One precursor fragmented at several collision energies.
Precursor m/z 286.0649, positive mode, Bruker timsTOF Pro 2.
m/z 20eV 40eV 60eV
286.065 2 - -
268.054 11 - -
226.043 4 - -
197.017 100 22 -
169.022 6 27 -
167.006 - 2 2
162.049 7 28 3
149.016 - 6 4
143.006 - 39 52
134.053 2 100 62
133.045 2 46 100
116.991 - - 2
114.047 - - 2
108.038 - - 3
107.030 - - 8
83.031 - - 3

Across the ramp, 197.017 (C10H7ClFO+) is the base peak at the low end and 133.045 (C9H6F+) at the high end.
What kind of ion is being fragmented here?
[M+H]+
Major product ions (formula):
268.054 C13H12ClFNO2+; 197.017 C10H7ClFO+; 169.022 C9H7ClF+; 143.006 C7H5ClF+; 134.053 C9H7F+; 133.045 C9H6F+
Give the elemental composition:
C13H13ClFNO3
Structure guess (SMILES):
O=C(O)CCNC(=O)C1CC1c1c(F)cccc1Cl
